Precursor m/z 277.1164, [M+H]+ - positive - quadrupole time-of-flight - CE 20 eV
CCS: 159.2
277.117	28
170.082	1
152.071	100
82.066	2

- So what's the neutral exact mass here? 276.1086
- Possible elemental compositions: C13H19F2O2P (+0.2 ppm), C14H19ClF2O (-0.5 ppm), C12H15F3N2O2 (+2.0 ppm), C15H14F2N2O (+6.2 ppm), C6H18ClFN6O3 (-7.9 ppm); 20 CHNOPSFCl formulas within 10 ppm
- Molecular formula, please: C12H15F3N2O2
- So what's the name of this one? 5-methyl-2-(propan-2-yl)-4-[3-(trifluoromethyl)azetidine-1-carbonyl]-1,3-oxazole
- Any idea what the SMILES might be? Cc1oc(C(C)C)nc1C(=O)N1CC(C(F)(F)F)C1
